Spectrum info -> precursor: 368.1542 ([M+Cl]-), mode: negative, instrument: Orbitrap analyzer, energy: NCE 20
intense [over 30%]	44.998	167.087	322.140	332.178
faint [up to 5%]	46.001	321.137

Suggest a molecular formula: C21H23N3O
What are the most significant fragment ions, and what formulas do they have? 332.178 C21H22N3O-; 167.087 C13H11-
Any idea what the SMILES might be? Cc1cc(NC(=O)C(c2ccccc2)c2ccccc2)n(C(C)C)n1
